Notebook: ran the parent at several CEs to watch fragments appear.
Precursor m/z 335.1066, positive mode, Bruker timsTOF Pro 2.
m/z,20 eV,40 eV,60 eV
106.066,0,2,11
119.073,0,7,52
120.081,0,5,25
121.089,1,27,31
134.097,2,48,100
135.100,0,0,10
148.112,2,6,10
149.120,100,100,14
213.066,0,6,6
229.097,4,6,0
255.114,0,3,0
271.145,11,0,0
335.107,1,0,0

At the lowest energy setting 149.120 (C10H15N+) is the base peak; at the highest, 134.097 (C9H12N+) is.
{"adduct": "[M+H]+", "fragments": "149.120 C10H15N+; 134.097 C9H12N+; 106.066 C7H8N+", "formula": "C16H18N2O4S", "smiles": "CC(C)c1cccc(N(C)S(=O)(=O)c2cc(C(=O)O)ccn2)c1"}
